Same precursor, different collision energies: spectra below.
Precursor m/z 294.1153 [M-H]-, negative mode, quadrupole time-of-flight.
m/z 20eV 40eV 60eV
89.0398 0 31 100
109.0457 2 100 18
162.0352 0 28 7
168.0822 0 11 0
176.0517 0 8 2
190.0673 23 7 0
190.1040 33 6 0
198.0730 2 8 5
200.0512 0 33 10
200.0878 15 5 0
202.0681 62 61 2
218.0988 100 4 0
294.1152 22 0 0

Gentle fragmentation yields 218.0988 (C13H13FNO-) as the main ion, while stronger fragmentation makes 89.0398 (C7H5-) the main ion.
- MS2 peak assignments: 218.0988 C13H13FNO-; 202.0681 C12H9FNO-; 200.0878 C13H11FN-; 200.0512 C12H7FNO-; 190.1040 C12H13FN-; 190.0673 C11H9FNO-; 109.0457 C7H6F-; 89.0398 C7H5-
- Which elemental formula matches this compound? C15H18FNO4
- What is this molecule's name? 1-(3-fluoro-2-methylbenzoyl)-2-(methoxymethyl)pyrrolidine-2-carboxylic acid
- Top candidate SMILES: COCC1(C(=O)O)CCCN1C(=O)c1cccc(F)c1C
